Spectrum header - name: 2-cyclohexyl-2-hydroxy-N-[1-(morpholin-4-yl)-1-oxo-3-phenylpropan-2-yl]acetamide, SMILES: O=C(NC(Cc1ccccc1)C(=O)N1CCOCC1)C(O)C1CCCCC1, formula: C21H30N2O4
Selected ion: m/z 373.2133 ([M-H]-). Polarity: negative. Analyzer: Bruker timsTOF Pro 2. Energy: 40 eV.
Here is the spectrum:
164.072 <100%>, 147.046 <29%>, 116.051 <25%>, 156.104 <20%>, 111.082 <16%>, 91.055 <10%>,
268.134 <8%>, 103.055 <6%>, 118.066 <5%>, 72.009 <4%>, 107.086 <3%>, 286.145 <2%>,
282.158 <2%>, 174.056 <2%>, 224.144 <2%>
CCS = 193.7
